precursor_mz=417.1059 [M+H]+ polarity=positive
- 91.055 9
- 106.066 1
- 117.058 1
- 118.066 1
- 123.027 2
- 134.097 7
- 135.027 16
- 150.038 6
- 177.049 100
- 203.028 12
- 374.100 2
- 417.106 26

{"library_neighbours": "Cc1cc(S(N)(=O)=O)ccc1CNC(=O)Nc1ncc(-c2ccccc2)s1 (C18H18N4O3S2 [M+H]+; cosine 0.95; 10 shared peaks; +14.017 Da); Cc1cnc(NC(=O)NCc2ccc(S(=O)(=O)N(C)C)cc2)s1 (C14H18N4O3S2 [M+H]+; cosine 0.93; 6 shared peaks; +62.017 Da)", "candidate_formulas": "C19H20N4O3S2 (+2.3 ppm), C10H21ClF4N6O3S (-8.2 ppm), C20H23ClF2O3S (-9.2 ppm); 250 CHNOPSFCl formulas within 10 ppm", "formula": "C19H20N4O3S2", "smiles": "CN(C)S(=O)(=O)c1ccc(CNC(=O)Nc2ncc(-c3ccccc3)s2)cc1", "instrument": "Bruker timsTOF Pro 2", "collision_energy": "stepped 20/40/60 eV", "ccs": "199.0"}
